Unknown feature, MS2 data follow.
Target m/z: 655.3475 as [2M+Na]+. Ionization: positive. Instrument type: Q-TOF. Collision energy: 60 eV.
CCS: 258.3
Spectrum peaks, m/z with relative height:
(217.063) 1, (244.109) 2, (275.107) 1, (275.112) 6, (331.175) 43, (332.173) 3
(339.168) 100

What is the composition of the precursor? C36H48N4NaO6+
Which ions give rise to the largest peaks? 339.168 C18H24N2NaO3+
So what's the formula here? C18H24N2O3
Inferred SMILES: NC(=O)C1(c2ccccc2)CCN(C(=O)COCC2CC2)CC1
